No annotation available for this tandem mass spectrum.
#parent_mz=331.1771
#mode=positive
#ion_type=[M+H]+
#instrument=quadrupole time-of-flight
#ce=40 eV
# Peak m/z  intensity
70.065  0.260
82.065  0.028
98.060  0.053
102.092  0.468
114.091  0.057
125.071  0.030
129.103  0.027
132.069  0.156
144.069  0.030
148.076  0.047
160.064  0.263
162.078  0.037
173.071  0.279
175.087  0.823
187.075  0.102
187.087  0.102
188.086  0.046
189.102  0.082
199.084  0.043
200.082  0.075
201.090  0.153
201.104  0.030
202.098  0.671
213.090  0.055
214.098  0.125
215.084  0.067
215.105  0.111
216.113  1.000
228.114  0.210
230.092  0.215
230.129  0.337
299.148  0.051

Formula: C17H22N4O3
Smiles: COCCN1CCN(c2nc3ccc(OC)cc3nc2C)CC1=O
Name: 4-(6-methoxy-3-methylquinoxalin-2-yl)-1-(2-methoxyethyl)piperazin-2-one
